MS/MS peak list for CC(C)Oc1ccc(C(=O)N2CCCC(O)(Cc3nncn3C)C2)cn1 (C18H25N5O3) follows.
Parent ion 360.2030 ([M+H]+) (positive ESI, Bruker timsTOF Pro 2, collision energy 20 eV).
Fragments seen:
abundant (over 30%): m/z 360.203 [C18H26N5O3+], 318.156 [C15H20N5O3+]
less abundant (5 to 30%): m/z 197.140 [C9H17N4O+], 179.129 [C9H15N4+], 300.146 [C15H18N5O2+]
low abundance (up to 5%): m/z 342.193 [C18H24N5O2+], 164.071 [C9H10NO2+], 122.024 [C6H4NO2+]
